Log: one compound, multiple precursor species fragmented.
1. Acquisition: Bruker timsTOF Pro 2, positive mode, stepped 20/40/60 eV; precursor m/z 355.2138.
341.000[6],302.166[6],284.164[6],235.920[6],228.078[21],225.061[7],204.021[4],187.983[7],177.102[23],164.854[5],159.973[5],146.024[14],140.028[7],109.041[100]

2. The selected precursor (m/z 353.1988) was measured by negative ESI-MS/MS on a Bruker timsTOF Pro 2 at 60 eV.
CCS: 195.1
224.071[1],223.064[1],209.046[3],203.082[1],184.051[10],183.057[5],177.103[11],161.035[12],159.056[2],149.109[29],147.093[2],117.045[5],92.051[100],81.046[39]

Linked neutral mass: 354.2065 from 355.2138 as [M+H]+; 354.2061 from 353.1988 as [M-H]-
Q: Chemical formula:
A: C20H26N4O2
Q: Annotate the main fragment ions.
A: from the [M-H]- precursor, 177.103 C10H13N2O-; 161.035 C8H5N2O2-; 149.109 C9H13N2-; 92.051 C6H6N-; 81.046 C4H5N2-
Q: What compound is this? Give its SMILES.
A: Cc1c(C(=O)Nc2ccccc2C(=O)NC(C)C)cnn1C1CCCC1
